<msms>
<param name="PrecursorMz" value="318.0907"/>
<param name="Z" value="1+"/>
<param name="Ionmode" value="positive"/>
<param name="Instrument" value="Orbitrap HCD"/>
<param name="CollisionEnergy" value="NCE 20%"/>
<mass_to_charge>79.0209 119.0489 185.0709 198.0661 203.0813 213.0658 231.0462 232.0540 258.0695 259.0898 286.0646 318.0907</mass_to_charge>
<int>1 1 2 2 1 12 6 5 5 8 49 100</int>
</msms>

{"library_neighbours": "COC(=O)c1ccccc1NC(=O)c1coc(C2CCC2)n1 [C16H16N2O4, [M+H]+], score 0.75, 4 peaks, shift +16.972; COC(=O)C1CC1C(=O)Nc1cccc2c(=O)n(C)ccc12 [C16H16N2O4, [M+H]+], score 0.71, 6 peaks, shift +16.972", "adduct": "[M+H]+", "neutral_mass": "317.0834", "formula": "C15H15N3O3S", "smiles": "COC(=O)C(C)Sc1nc2c([nH]c3ccccc32)c(=O)n1C"}
